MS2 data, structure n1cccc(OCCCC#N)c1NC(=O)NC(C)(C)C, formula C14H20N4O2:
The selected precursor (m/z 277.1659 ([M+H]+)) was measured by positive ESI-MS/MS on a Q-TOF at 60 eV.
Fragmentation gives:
0-5%: 67.018 [C4H3O+]	84.045 [C4H6NO+]	136.028 [C6H4N2O2+]
5-30%: 66.034 [C4H4N+]	82.053 [C4H6N2+]	93.045 [C5H5N2+]
30-100%: 94.029 [C5H4NO+]	110.048 [C5H6N2O+]	111.055 [C5H7N2O+]	137.035 [C6H5N2O2+]
